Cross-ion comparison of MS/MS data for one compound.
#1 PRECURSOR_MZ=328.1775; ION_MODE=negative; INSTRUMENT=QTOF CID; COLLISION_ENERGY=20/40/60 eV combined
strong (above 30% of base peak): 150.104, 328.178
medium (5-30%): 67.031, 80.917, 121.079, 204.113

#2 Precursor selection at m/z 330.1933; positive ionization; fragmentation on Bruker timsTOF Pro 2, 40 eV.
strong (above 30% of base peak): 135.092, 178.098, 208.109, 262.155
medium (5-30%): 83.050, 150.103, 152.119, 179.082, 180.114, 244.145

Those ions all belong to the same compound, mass 329.1848 from 328.1775 as [M-H]-, 329.1860 from 330.1933 as [M+H]+.
- State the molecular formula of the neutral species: C17H23N5O2
- Major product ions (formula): from the [M-H]- precursor, 204.113 C11H14N3O-; 150.104 C8H12N3-; 121.079 C7H9N2-; 67.031 C3H3N2-
- Deduced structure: C1(Cn2ccnc2)CCOC1C(=O)N1CCC(c2ncc[nH]2)CC1
